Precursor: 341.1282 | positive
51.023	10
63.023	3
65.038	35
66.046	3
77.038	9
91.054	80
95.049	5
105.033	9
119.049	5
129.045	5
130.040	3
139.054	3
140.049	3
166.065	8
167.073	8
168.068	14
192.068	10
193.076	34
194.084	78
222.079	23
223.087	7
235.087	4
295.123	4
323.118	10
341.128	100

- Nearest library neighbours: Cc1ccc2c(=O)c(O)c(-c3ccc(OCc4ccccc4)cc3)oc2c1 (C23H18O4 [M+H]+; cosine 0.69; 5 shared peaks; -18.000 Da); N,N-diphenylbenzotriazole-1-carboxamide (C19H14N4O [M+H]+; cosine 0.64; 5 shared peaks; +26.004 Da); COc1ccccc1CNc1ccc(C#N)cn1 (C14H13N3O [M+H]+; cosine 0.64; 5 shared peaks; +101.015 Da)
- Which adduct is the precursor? [M+H]+
- Deduce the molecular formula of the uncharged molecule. C22H16N2O2
- Sum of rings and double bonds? 16
- Structure, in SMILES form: C(=O)(COc1cccc(-c2cnc3ccccc3n2)c1)c1ccccc1
- Instrument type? Orbitrap ID-X, MSn scans merged into one pseudo-MS2
- Collision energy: stepped or merged NCE 20/40/45/60
